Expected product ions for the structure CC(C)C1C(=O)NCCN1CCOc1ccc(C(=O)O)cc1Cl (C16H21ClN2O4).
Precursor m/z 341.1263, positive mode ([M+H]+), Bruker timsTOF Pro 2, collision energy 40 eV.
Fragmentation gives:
82.0652: 7 "C5H8N+"
98.0971: 17 "C6H12N+"
110.0969: 27 "C7H12N+"
199.0162: 12 "C9H8ClO3+"
242.0576: 7 "C11H13ClNO3+"
270.0900: 100 "C13H17ClNO3+"
296.1048: 15 "C15H19ClNO3+"
CCS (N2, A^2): 179.7
